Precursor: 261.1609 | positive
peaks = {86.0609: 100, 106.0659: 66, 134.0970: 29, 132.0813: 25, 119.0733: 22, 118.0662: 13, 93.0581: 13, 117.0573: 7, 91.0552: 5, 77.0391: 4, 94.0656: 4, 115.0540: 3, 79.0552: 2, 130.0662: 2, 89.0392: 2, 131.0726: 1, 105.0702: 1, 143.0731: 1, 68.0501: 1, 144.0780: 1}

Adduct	[M+H]+
Formula	C15H20N2O2
Precursor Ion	C15H21N2O2+
Fragments	134.0970 C9H12N+; 106.0659 C7H8N+; 86.0609 C4H8NO+
Smiles	c1ccc2c(c1)CC(C)N2C(=O)CC1COCCN1
Instrument	Bruker timsTOF Pro 2
Collision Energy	60 eV
